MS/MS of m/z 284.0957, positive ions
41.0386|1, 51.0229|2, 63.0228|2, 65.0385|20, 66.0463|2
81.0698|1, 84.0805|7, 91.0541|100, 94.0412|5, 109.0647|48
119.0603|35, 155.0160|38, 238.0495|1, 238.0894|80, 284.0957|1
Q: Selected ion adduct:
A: [M+H]+
Q: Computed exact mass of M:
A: 283.0878
Q: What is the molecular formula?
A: C13H17NO4S
Q: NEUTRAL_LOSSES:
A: CH2O2 (formic acid (or H2O + CO)) to 238.0894
Q: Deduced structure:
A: Cc1ccc(S(=O)(=O)N2CCCCC2C(=O)O)cc1
Q: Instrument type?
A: Orbitrap ID-X, MSn scans merged into one pseudo-MS2
Q: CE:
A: NCE 15/20/40/60 merged
